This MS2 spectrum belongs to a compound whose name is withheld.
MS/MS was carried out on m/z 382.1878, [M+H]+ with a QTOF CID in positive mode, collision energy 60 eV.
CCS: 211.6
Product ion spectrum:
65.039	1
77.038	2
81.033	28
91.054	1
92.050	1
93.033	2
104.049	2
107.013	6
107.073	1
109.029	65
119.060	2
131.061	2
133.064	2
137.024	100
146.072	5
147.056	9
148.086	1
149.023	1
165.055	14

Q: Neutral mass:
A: 381.1801
Q: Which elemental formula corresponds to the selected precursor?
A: C20H24N5O3+
Q: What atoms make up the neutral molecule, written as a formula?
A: C20H23N5O3
Q: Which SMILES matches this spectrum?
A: CCCOc1ccc(C(=O)Nc2cc(-n3cnnn3)ccc2C)cc1OCC
Q: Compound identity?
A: 3-ethoxy-N-[2-methyl-5-(1H-1,2,3,4-tetrazol-1-yl)phenyl]-4-propoxybenzamide
